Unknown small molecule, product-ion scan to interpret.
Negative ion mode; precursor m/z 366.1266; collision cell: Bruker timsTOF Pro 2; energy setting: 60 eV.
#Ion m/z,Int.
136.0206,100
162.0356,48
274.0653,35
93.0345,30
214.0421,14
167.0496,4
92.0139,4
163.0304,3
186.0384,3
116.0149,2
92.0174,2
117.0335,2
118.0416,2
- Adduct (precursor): [M-H]-
- Which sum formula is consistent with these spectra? C20H18FN3O3
- Give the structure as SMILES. COC(=O)c1ccc(NC(C)c2ccc(Oc3ccccc3)c(F)c2)nn1
